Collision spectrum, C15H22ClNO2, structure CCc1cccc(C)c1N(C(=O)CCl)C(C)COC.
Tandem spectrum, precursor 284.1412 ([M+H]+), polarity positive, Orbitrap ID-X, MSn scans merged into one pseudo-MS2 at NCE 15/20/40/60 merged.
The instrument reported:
|m/z|Abund %|
|-----|-----|
|45.033|3|
|48.984|5|
|76.979|3|
|91.054|7|
|117.070|4|
|119.073|4|
|132.081|3|
|133.089|8|
|134.096|14|
|144.081|3|
|146.096|5|
|160.112|5|
|176.143|44|
|184.052|3|
|252.115|100|
|284.142|14|
